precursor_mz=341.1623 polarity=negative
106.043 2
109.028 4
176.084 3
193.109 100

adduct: [M-H]-
formula: C18H22N4O3
rdbe: 10
smiles: COc1ccc(CC(=O)NC2CCCN(c3ncc[nH]c3=O)C2)cc1
instrument: Bruker timsTOF Pro 2
collision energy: 40 eV
ccs: 178.7
